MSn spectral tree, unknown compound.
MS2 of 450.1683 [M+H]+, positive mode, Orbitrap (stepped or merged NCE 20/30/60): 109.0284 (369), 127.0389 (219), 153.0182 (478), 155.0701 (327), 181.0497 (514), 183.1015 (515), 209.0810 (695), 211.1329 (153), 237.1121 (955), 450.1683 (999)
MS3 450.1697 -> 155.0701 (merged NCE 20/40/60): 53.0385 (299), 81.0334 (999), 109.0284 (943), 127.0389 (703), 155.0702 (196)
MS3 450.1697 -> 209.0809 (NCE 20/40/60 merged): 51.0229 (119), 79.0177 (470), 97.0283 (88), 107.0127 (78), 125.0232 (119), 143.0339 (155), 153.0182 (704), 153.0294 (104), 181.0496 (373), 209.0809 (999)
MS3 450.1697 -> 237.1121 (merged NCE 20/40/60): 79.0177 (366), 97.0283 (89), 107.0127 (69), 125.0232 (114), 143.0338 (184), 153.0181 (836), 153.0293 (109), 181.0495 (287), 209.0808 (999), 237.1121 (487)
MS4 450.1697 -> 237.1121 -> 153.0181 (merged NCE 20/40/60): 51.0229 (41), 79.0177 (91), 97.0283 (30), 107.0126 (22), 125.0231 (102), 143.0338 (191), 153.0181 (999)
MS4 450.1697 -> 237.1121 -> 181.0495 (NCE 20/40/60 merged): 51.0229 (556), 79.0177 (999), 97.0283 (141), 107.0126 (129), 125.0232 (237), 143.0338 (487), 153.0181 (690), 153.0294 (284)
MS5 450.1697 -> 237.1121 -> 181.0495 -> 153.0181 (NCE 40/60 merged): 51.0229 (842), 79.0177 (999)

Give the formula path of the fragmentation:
C21H28N3O6S+ -(C10H15N3O2S)-> C11H13O4+
C21H28N3O6S+ -(C8H11N3O2S)-> C13H17O4+ -(C4H8)-> C9H9O4+ -(C2H4)-> C7H5O4+
Q: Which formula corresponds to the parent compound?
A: C21H27N3O6S
Q: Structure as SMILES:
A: CCOc1cc(C(=O)Nc2ccc3c(c2)N(C)S(=O)(=O)N3C)cc(OCC)c1OCC
